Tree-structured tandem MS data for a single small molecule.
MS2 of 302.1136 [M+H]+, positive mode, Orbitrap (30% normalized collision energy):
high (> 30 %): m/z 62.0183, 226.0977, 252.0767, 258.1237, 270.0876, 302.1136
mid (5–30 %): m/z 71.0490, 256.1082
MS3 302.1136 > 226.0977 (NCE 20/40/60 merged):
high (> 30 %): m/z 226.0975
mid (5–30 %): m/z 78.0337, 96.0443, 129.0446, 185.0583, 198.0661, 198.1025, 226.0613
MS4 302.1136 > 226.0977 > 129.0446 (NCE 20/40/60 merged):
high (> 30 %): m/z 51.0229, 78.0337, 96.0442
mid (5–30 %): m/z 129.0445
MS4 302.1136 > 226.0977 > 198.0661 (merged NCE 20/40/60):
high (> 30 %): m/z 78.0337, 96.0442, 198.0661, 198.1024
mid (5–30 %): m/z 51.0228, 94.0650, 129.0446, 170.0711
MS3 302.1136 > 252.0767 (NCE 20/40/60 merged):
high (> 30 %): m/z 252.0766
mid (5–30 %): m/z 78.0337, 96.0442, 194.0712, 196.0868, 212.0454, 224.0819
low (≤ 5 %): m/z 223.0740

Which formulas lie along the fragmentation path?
C15H16N3O4+ -(C2H4O3)-> C13H12N3O+ -(C2H4)-> C11H8N3O+
C15H16N3O4+ -(CH6O2)-> C14H10N3O2+
1. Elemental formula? C15H15N3O4
2. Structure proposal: n12ccccc1nc1c(cc(C(=O)O)n1CCCOC)c2=O
